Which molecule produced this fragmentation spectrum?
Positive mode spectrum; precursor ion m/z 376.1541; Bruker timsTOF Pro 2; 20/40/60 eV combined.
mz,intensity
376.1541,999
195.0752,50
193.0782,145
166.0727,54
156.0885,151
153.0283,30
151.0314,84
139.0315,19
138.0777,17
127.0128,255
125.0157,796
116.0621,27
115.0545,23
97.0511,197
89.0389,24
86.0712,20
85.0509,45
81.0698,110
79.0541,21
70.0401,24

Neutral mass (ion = [M+H]+): 376.1541 - 1.0073 = 375.1468 Da.
Of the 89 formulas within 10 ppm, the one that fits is C18H22ClN5O2 (+1.7 ppm, RDBE 10).
Product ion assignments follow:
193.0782 C12H14Cl+, loss of C6H9N5O2
156.0885 C5H10N5O+, loss of C13H13ClO
125.0157 C7H6Cl+, loss of C11H17N5O2; chlorobenzyl
97.0511 C3H5N4+, loss of C15H18ClNO2
81.0698 C6H9+, loss of C12H14ClN5O2
Our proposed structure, CNC(=O)Cn1cnc(NC(=O)C2(c3cccc(Cl)c3)CCCCC2)n1, matches the formula C18H22ClN5O2.
Isomers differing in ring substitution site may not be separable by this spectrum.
